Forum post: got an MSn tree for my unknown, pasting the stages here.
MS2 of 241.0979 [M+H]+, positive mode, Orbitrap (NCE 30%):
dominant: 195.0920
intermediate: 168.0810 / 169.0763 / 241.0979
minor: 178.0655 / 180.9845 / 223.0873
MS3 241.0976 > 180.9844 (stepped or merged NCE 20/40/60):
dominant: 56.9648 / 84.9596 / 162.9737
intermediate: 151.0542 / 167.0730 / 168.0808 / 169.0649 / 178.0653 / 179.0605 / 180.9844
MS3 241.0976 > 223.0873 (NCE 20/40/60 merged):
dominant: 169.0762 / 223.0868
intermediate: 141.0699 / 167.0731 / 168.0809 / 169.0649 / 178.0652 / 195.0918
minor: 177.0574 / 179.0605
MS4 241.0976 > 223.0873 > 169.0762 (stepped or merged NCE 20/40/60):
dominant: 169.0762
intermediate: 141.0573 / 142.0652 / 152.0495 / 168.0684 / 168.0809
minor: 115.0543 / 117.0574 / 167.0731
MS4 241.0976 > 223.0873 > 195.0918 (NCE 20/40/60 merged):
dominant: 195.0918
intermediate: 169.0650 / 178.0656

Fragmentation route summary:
C14H13N2O2+ -(H2O)-> C14H11N2O+ -(C3H2O)-> C11H9N2+
C14H13N2O2+ -(H2O)-> C14H11N2O+ -(CO)-> C13H11N2+
Question: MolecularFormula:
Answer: C14H12N2O2
Question: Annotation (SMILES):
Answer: C(=Cc1cccc(C(=O)O)n1)c1ccc(N)cc1
